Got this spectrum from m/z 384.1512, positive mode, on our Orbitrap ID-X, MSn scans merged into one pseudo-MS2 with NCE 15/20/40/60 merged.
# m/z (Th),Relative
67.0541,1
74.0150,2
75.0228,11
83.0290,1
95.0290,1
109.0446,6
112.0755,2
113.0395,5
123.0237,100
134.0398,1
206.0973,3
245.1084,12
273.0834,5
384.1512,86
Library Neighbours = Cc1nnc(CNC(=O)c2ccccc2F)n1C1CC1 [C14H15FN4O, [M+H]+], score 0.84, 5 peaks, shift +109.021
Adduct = [M+H]+
Formula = C21H19F2N3O2
Diagnostic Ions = 109.0446 = fluorobenzyl
Smiles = O=C(c1ccc(F)cc1)N1CCCC(c2nnc(Cc3ccc(F)cc3)o2)C1
